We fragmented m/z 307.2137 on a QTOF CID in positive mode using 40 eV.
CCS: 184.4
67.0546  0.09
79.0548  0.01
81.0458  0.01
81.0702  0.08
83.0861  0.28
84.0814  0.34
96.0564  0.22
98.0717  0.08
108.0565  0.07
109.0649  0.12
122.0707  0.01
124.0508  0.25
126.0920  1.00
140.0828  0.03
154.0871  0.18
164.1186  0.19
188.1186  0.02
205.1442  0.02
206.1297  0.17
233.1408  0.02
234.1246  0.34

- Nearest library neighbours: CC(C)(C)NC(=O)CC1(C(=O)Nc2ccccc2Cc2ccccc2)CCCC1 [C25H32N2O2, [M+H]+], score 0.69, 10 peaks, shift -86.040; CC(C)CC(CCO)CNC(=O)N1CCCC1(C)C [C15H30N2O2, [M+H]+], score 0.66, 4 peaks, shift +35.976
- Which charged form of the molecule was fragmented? [M+H]+
- Possible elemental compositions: C9H26N10S (+0.5 ppm), C14H31N2O3P (-2.6 ppm), C16H26N4O2 (+2.8 ppm), C15H30O6 (+7.1 ppm); 11 CHNOPSFCl formulas within 10 ppm
- Top-ranked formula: C16H26N4O2
- Write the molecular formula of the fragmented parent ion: C16H27N4O2+
- Putative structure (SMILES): Cn1cc(NC(=O)C2(CC(=O)NC(C)(C)C)CCCC2)cn1
